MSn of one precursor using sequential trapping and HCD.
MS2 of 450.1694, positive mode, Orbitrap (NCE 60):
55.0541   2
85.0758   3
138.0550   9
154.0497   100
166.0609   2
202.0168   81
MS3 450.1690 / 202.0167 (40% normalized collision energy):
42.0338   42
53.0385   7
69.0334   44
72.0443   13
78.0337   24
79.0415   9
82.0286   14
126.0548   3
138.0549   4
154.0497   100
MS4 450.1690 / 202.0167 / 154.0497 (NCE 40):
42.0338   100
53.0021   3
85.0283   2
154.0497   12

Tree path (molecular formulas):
C21H28N3O6S+, minus C14H20N2O2 gives C7H8NO4S+, minus OS gives C7H8NO3+
1. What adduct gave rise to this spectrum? [M+H]+
2. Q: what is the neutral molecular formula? C21H27N3O6S
3. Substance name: METHYL 4-({2-[(4-ETHOXYPHENYL)(METHYL)CARBAMOYL]PYRROLIDIN-1-YL}SULFONYL)-1-METHYL-1H-PYRROLE-2-CARBOXYLATE
4. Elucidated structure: CCOc1ccc(N(C)C(=O)C2CCCN2S(=O)(=O)c2cc(C(=O)OC)n(C)c2)cc1
